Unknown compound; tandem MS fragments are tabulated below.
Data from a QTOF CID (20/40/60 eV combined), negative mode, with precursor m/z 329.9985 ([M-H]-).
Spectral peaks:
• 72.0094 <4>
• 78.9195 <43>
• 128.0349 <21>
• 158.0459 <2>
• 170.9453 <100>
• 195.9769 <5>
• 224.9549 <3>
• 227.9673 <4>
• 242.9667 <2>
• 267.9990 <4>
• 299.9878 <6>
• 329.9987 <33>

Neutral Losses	CH2O (formaldehyde) to 299.9878
Diagnostic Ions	78.9195 = bromide
Formula	C12H14BrNO5
Rdbe	6
Groups	carboxylic acid, amide, alcohol, benzene ring, aryl bromide
Name	2-[2-(2-bromophenoxy)propanamido]-3-hydroxypropanoic acid
Smiles	CC(Oc1ccccc1Br)C(=O)NC(CO)C(=O)O
